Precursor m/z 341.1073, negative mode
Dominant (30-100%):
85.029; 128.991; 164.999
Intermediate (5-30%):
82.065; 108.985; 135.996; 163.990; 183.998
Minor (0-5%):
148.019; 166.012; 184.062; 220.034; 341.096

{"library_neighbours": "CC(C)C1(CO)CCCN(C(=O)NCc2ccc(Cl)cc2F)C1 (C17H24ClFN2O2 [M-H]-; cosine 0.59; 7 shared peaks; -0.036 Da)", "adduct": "[M-H]-", "formula": "C16H20ClFN2O3", "smiles": "CC1CN(C(=O)NCc2ccc(Cl)cc2F)CC2(CCOC2)O1", "name": "N-[(4-chloro-2-fluorophenyl)methyl]-7-methyl-2,6-dioxa-9-azaspiro[4.5]decane-9-carboxamide", "instrument": "Bruker timsTOF Pro 2", "collision_energy": "40 eV", "ccs": "182.9"}
